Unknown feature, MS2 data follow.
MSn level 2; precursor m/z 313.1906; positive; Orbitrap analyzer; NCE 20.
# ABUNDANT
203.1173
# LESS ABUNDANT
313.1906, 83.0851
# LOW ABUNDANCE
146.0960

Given [M+H]+, one obtains M = 313.1906 - 1.0073 = 312.1833 Da.
formula_candidates=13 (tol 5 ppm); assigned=C19H24N2O2; error=-1.5 ppm; rdbe=9
Top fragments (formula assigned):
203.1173 C12H15N2O+, loss of C7H10O
83.0851 C6H11+, loss of C13H14N2O2
Candidate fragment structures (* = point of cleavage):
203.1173 *N1CC(=O)N2CCc3ccccc3C2C1
83.0851 *C1CCCCC1
What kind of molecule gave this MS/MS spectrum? Organoheterocyclic compounds / Tetrahydroisoquinolines
Here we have Praziquantel, C19H24N2O2, whose SMILES is O=C(C1CCCCC1)N1CC(=O)N2CCc3ccccc3C2C1.
